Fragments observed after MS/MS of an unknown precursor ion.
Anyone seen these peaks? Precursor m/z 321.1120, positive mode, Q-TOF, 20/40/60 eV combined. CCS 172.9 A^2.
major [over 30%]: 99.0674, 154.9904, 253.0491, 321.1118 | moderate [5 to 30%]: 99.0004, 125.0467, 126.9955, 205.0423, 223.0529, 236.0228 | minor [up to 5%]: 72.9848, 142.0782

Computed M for [M+H]+: 321.1120 - 1.0073 = 320.1047
Formula: C15H17ClN4O2, +2.2 ppm, RDBE 9 (one of 70 candidates at 10 ppm).
Annotated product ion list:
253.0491 C10H10ClN4O2+, loss of C5H8
205.0423 C12H10ClO+, loss of C3H8N4O
154.9904 C7H4ClO2+, loss of C8H14N4
99.0674 C3H7N4+, loss of C12H11ClO2
99.0004 C5H4Cl+, loss of C10H14N4O2
Identified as 5-chloro-2-(cyclopentyloxy)-N-(4-methyl-4H-1,2,4-triazol-3-yl)benzamide (C15H17ClN4O2); SMILES: N(C(=O)c1cc(Cl)ccc1OC1CCCC1)c1nncn1C
Exact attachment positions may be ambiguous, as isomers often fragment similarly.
